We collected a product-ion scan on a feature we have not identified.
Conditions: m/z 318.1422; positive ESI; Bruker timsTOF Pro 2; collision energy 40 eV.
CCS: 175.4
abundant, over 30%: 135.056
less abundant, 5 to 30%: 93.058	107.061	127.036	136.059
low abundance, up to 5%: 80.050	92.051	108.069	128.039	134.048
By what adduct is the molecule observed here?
[M+H]+
Anyone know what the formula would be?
C17H17F2N3O
Can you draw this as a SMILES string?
c1cc(CN(C(=O)NCc2ccncc2)C2CC2)c(F)cc1F
